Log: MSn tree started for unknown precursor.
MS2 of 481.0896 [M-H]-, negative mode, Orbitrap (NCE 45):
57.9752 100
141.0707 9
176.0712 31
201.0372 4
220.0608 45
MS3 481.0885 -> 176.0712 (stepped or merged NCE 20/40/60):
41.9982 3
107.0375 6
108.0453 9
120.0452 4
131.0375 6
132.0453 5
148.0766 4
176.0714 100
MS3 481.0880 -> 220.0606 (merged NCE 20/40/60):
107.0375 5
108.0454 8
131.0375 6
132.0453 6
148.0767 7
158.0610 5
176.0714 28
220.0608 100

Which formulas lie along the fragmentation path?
C24H21N2O5S2- -(C14H11NO3S2)-> C10H10NO2-
C24H21N2O5S2- -(C13H11NOS2)-> C11H10NO4-
1. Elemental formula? C24H22N2O5S2
2. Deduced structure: CC(=Cc1ccccc1)C=C1SC(=S)N(CCCC(=O)Nc2ccc(C(=O)O)c(O)c2)C1=O
